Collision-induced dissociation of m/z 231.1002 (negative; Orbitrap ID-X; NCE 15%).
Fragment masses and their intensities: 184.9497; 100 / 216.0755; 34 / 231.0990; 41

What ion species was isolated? [M-H]-. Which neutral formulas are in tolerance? C12H15F3O (-0.1 ppm), C10H12N6O (+0.9 ppm), C10H20N2S2 (+3.0 ppm); 5 CHNOPSFCl formulas within 5 ppm. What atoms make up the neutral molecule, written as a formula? C10H12N6O.
